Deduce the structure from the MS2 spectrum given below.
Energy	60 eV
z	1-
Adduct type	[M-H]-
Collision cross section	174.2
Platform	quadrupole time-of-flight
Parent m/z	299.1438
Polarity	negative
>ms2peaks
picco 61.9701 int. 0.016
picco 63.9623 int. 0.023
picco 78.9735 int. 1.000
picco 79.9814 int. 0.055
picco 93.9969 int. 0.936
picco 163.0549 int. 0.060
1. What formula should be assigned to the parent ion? C14H23N2O3S-
2. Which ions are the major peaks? 163.0549 C5H11N2O2S-; 93.9969 CH4NO2S-; 79.9814 H2NO2S-; 78.9735 HNO2S-
3. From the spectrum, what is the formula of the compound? C14H24N2O3S
4. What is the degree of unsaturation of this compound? 4
5. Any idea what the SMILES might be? C(C1CCCN1C(=O)CC1CC2CCC1C2)S(N)(=O)=O
